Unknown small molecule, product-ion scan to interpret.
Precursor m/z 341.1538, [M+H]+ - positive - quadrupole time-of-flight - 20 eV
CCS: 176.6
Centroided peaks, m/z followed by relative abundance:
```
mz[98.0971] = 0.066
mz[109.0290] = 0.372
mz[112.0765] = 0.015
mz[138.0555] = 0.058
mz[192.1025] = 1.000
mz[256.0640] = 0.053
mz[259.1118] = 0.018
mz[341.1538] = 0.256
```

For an [M+H]+ ion, the uncharged species has mass 341.1538 - 1.0073 = 340.1465 Da.
Formula: C16H24N2O4S, +2.5 ppm, RDBE 6 (one of 59 candidates at 10 ppm).
Main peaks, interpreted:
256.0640 C11H14NO4S+, loss of piperidine (C5H11N)
192.1025 C11H14NO2+, loss of C5H11NO2S
138.0555 C7H8NO2+, loss of C9H17NO2S
109.0290 C6H5O2+, loss of C10H20N2O2S
Assign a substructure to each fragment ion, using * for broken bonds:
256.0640 *S(=O)(=O)C1CCN(C(=O)c2occc2C)CC1
192.1025 *C1CCN(C(=O)c2occc2C)CC1
109.0290 *C(=O)c1occc1C
Answer: C16H24N2O4S, Cc1ccoc1C(=O)N1CCC(S(=O)(=O)N2CCCCC2)CC1
Closely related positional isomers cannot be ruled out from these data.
